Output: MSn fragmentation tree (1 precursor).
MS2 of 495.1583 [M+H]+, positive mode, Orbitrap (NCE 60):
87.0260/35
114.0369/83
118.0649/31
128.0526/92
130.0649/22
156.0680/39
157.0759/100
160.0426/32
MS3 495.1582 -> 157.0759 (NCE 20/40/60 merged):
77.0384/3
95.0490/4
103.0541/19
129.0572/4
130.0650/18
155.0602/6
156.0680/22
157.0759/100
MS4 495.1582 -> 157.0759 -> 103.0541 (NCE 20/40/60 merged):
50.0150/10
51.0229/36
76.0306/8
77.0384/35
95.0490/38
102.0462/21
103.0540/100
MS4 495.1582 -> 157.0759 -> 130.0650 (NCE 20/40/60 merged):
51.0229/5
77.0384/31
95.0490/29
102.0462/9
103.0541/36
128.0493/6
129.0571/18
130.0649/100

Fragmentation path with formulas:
C26H27N2O6S+ -(C16H18O6S)-> C10H9N2+ -(C2H2N2)-> C8H7+
C26H27N2O6S+ -(C16H18O6S)-> C10H9N2+ -(CHN)-> C9H8N+
What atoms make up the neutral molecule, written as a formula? C26H26N2O6S. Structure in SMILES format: CC1(C)SC2C(NC(=O)C(C(=O)Oc3ccc4c(c3)CCC4)c3ccccc3)C(=O)N2C1C(=O)O. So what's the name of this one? Carindacillin.
